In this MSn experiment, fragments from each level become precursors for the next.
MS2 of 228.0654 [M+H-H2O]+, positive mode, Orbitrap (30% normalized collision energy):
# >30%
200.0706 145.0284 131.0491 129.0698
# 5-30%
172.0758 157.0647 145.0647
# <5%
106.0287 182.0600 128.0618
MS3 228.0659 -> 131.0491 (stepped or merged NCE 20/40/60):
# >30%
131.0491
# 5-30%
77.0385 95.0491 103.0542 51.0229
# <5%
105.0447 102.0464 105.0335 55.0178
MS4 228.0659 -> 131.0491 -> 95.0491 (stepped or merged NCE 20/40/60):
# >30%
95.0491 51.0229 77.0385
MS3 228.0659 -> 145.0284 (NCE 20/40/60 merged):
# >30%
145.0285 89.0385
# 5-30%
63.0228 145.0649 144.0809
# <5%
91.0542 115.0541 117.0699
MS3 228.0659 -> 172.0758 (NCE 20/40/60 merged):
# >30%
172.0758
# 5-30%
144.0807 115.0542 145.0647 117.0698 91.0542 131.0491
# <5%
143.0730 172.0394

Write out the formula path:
C13H10NO3+ -(C4H5NO)-> C9H5O2+
C13H10NO3+ -(C2O2)-> C11H10NO+
Anyone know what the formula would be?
C13H11NO4
Report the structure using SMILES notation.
O=C(NC1(C(=O)O)CC1)c1cc2ccccc2o1
